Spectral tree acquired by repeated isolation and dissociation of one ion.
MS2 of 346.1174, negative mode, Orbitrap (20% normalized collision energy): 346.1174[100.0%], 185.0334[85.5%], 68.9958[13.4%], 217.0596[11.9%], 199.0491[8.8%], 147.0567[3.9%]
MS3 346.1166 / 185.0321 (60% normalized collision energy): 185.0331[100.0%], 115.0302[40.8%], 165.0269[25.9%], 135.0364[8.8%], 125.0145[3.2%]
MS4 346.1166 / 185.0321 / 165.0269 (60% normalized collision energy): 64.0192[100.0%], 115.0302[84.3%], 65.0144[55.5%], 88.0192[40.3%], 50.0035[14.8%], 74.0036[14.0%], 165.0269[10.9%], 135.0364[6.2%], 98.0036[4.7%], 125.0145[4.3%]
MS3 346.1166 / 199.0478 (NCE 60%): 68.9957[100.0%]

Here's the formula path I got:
C18H15F3N3O-, minus C10H11NO gives C8H4F3N2-, minus FH gives C8H3F2N2-
C18H15F3N3O-, minus C9H9NO gives C9H6F3N2-
Q: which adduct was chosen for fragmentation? [M-H]-
Formula: C18H16F3N3O
Structure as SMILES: Cc1cc(C)cc(NC(=O)Cn2c(C(F)(F)F)nc3ccccc32)c1
